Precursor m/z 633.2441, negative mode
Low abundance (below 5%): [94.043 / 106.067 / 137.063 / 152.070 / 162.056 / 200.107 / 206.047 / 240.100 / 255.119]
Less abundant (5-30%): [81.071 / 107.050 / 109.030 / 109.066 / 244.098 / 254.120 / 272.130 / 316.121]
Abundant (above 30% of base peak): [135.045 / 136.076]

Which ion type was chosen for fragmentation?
[2M-H]-
What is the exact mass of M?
317.1263
Neutral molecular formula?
C17H19NO5
Inferred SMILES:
O=C(Nc1cc(COC)cc(C(=O)O)c1)c1cc(C)c(CC)o1
Instrument:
Bruker timsTOF Pro 2
CE:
60 eV
CCS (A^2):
262.3
